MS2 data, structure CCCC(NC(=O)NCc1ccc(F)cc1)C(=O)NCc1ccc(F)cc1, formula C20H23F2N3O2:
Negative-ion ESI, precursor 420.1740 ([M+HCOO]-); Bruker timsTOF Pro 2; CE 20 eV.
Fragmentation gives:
intense (>30%)	223.1252 [C12H16FN2O-]; 374.1697 [C20H22F2N3O2-]
moderate (5-30%)	249.1052
